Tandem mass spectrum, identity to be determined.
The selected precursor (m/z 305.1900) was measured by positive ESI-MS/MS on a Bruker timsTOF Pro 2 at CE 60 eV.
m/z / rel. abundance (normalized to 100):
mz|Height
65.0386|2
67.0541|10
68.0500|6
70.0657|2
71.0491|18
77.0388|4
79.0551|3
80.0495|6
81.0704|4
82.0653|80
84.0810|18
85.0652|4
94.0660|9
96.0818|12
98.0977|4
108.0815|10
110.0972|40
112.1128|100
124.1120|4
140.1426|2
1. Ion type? [M+H]+
2. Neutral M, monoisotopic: 304.1821
3. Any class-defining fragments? 84.0810 = tetrahydropyridinium (piperidine type)
4. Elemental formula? C14H28N2O3S
5. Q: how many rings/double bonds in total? 2
6. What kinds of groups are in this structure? tertiary amine; sulfonamide; piperidine
7. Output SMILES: C1COC(CS(=O)(=O)N2CCC(CCN(C)C)CC2)C1
8. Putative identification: dimethyl(2-{1-[(oxolan-2-yl)methanesulfonyl]piperidin-4-yl}ethyl)amine
